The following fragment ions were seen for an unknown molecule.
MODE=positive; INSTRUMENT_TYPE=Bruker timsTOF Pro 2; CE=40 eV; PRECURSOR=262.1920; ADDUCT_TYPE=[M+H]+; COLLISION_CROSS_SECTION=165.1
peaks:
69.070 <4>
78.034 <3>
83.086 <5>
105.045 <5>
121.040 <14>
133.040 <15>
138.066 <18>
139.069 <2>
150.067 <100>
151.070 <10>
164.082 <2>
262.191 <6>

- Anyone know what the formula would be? C15H23N3O
- Assigned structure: CC(C)(C)CC1CCCN1c1cc(C(N)=O)ccn1
